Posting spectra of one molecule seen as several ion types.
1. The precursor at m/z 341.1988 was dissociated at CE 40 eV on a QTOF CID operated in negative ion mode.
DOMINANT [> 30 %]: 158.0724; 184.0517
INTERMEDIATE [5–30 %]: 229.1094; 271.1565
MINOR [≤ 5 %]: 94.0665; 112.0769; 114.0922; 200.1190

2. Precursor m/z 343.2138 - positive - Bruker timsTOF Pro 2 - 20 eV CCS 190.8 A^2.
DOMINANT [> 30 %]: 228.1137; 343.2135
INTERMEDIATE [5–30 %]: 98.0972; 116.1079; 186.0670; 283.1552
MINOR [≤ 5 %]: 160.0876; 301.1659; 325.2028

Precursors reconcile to 342.2061 from 341.1988 as [M-H]-; 342.2065 from 343.2138 as [M+H]+.
1. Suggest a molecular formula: C19H26N4O2
2. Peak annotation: from the [M-H]- precursor, 271.1565 C15H19N4O-, 229.1094 C12H13N4O-, 200.1190 C12H14N3-, 184.0517 C10H6N3O-, 158.0724 C9H8N3-
3. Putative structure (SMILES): CC(C)n1nc(-c2ccccc2)cc1NC(=O)N(C)CC(O)C1CC1
